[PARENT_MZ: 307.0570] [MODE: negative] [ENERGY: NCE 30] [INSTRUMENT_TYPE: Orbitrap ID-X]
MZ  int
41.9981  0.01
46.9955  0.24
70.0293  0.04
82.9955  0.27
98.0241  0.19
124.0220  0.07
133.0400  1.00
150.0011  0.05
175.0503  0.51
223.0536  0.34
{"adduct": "[M-H]-", "formula": "C14H16N2O2S2", "fragments": "223.0536 C10H11N2O2S-; 175.0503 C9H7N2O2-; 133.0400 C7H5N2O-", "smiles": "C(=O)(NCC(C)(O)c1cccs1)c1cccnc1SC"}
